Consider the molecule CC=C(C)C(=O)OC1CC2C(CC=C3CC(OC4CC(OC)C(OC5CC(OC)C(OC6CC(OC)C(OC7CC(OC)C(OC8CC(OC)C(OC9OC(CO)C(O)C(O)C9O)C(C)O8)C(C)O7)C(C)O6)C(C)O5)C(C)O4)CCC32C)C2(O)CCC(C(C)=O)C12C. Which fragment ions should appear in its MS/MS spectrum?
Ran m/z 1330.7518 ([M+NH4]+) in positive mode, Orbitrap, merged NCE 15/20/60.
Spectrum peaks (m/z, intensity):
strong (>30%): 97.065 [C6H9O+] 113.059 [C6H9O2+] 225.112 145.086 95.049 [C6H7O+] 275.113 [C12H19O7+]
medium (5-30%): 313.217 [C21H29O2+] 306.192
